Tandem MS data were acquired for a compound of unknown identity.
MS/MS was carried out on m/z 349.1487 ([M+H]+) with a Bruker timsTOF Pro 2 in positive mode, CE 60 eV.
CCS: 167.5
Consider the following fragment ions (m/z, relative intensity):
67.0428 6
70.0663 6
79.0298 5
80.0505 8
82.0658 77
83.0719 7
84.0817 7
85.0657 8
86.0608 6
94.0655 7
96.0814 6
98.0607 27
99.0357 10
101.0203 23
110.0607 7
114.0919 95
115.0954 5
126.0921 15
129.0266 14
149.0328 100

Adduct [M+H]+ -> M = 349.1487 - 1.0073 = 348.1414 Da
Mass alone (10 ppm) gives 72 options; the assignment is C14H19F3N4O3, error +1.4 ppm, RDBE 6.
Diagnostic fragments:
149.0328 C5H4F3N2+, loss of C9H16N2O3
126.0921 C7H12NO+, loss of C7H8F3N3O2
114.0919 C6H12NO+, loss of C8H8F3N3O2
99.0357 C4H4FN2+, loss of C10H16F2N2O3
98.0607 C5H8NO+, loss of C9H12F3N3O2
85.0657 C5H9O+, loss of C9H11F3N4O2
82.0658 C5H8N+, loss of C9H12F3N3O3
Fragment-to-structure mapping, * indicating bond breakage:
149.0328 *Cn1ccc(C(F)(F)F)n1
114.0919 *N1CCCC1(*)COC
Answer: C14H19F3N4O3, CNC(=O)C1(COC)CCCN1C(=O)Cn1ccc(C(F)(F)F)n1
